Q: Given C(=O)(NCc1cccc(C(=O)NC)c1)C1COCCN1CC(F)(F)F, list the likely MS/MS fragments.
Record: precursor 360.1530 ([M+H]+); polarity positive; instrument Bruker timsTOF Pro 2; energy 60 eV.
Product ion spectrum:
92.0313 <39> C3H4F2N+
110.0216 <33> C3H3F3N+
112.0373 <89> C3H5F3N+
119.0497 <14> C8H7O+
138.0529 <52> C5H7F3N+
140.0685 <83> C5H9F3N+
150.0530 <17> C6H7F3N+
168.0636 <100> C6H9F3NO+
Collision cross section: 176.4
